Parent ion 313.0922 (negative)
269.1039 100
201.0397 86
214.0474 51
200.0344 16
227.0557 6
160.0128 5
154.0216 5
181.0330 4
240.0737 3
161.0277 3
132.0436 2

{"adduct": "[M-H]-", "formula": "C13H13F3N4O2", "fragments": "269.1039 C12H12F3N4-; 240.0737 C11H9F3N3-; 227.0557 C9H6F3N4-; 201.0397 C7H4F3N4-; 181.0330 C7H3F2N4-", "smiles": "O=C(O)C1CCCN(c2nccn3nc(C(F)(F)F)cc23)C1", "instrument": "Bruker timsTOF Pro 2", "collision_energy": "40 eV", "ccs": "168.2"}
